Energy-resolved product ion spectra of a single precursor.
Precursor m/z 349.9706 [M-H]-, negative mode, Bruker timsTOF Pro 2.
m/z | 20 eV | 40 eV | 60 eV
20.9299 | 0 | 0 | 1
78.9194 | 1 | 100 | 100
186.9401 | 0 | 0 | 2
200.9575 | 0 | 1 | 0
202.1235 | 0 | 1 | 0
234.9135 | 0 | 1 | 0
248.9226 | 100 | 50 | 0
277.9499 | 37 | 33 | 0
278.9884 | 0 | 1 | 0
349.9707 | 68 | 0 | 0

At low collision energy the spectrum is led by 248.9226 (C7H6BrO3S-); at high energy, 78.9194 (Br-) takes over.
1. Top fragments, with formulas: 277.9499 C8H9BrNO3S-; 248.9226 C7H6BrO3S-; 78.9194 Br-
2. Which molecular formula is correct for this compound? C11H14BrNO5S
3. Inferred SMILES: COc1cc(Br)cc(S(=O)(=O)N(C)C(C)C(=O)O)c1
4. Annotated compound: 2-(N-methyl-3-bromo-5-methoxybenzenesulfonamido)propanoic acid
